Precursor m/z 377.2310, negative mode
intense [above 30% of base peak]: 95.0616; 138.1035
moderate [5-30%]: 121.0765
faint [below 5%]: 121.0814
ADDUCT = [M+HCOO]-
NEUTRAL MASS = 332.2325
FORMULA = C17H28N6O
SMILES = CCc1nn(C)c(CC)c1CNC(=O)NC(C)Cc1cc(C)[nH]n1
INSTRUMENT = Bruker timsTOF Pro 2
COLLISION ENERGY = 60 eV
CCS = 194.3
